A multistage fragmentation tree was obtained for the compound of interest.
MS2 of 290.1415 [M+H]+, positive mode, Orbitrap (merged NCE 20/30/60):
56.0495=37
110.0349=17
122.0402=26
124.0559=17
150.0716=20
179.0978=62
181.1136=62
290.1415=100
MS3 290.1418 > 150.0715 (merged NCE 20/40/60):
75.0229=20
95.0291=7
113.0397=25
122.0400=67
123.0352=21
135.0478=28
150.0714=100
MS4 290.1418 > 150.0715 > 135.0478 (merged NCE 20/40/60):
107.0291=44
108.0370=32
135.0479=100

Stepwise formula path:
C14H17FN5O+ -(C5H8N4O)-> C9H9FN+ -(CH3)-> C8H6FN+
Q: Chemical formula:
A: C14H16FN5O
Q: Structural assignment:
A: n1cncn1CC(=O)N1CCN(c2ccccc2F)CC1
